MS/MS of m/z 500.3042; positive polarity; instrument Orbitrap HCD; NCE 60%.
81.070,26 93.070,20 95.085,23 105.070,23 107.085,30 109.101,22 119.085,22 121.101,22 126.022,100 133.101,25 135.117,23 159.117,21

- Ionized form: [M+H]+
- Anyone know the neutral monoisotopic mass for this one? 499.2968
- Write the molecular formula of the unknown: C26H45NO6S
- Major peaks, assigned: 135.117 C10H15+; 133.101 C10H13+; 126.022 C2H8NO3S+; 121.101 C9H13+; 107.085 C8H11+; 105.070 C8H9+; 95.085 C7H11+; 81.070 C6H9+
- Likely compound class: Steroids and steroid derivatives / Bile acids, alcohols and derivatives
- Biosynthetic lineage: Terpenoids; Steroids; Cholane steroids
- Substructures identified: amide; alcohol; sulfonic acid; steroid-type tetracycle
- Enter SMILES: CC(CCC(=O)NCCS(=O)(=O)O)C1CCC2C3CCC4CC(O)CCC4(C)C3CC(O)C12C
- Proposed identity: Taurodeoxycholic acid
